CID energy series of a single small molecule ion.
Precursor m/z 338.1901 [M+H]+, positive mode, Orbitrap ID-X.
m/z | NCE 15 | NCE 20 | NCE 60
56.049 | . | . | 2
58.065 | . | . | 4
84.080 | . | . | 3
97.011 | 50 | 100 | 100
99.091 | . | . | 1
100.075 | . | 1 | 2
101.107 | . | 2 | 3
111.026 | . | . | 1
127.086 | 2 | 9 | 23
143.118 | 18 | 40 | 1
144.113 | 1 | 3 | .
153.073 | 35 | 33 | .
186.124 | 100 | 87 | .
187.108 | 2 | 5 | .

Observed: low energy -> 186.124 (C8H16N3O2+) base peak; high energy -> 97.011 (C5H5S+) base peak.
Formula	C17H27N3O2S
Smiles	CC(=O)N1CCCN(C(=O)NC(CC(C)C)c2cccs2)CC1
